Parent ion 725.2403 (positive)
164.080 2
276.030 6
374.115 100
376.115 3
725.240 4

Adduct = [2M+Na]+
Formula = C16H21N3O4S
Smiles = CC(C)Cc1nnc(NS(=O)(=O)c2cccc3c2OC(C)(C)C3)o1
Instrument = Bruker timsTOF Pro 2
Collision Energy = 20/40/60 eV combined
Ccs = 260.9
